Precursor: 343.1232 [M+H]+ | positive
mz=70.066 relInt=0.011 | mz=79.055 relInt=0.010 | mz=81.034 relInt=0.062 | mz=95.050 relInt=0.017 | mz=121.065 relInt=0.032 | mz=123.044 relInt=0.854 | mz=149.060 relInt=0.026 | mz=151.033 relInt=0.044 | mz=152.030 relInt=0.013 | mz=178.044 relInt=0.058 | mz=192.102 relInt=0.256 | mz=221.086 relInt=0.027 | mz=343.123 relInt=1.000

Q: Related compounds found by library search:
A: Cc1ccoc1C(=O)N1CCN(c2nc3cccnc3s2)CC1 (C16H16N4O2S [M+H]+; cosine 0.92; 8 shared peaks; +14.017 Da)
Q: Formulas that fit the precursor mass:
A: C17H18N4O2S (+2.6 ppm), C9H19F5N4O2S (+3.0 ppm), C14H28ClO3PS (-7.6 ppm); 79 CHNOPSFCl formulas within 10 ppm
Q: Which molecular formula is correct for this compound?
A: C17H18N4O2S
Q: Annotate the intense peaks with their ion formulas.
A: 192.102 C11H14NO2+; 178.044 C8H8N3S+; 123.044 C7H7O2+; 81.034 C5H5O+
Q: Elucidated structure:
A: Cc1cc(C(=O)N2CCN(c3ncnc4ccsc34)CC2)c(C)o1
Q: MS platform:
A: Bruker timsTOF Pro 2
Q: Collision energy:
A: stepped 20/40/60 eV
Q: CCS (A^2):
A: 183.3
